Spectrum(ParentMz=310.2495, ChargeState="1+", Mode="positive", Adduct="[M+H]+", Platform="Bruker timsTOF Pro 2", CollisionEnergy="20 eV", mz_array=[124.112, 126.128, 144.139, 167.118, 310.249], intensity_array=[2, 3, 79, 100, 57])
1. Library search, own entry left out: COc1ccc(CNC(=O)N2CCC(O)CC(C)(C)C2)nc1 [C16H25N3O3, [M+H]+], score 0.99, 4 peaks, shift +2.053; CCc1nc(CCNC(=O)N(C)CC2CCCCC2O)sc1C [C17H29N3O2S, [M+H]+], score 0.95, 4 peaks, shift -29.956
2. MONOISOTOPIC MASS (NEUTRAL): 309.2416
3. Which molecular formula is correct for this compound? C17H31N3O2
4. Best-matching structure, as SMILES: C(C1CCCCC1O)N(C)C(=O)NC1CCN(CC=C)CC1
5. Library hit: 3-[(2-hydroxycyclohexyl)methyl]-3-methyl-1-[1-(prop-2-en-1-yl)piperidin-4-yl]urea
